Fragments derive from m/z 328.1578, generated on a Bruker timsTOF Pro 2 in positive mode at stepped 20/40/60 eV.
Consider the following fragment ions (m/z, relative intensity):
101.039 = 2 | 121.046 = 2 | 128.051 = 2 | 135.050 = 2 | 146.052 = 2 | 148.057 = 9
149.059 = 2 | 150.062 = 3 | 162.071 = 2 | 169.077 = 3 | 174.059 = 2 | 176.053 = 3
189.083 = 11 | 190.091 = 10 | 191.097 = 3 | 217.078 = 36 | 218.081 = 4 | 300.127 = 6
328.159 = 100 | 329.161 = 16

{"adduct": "[M+H]+", "formula": "C17H18FN5O", "groups": "amide; benzene ring; pyrazole; aryl fluoride", "smiles": "c1nn(CC)cc1NC(=O)c1ccc(-n2nc(C)cc2C)c(F)c1"}
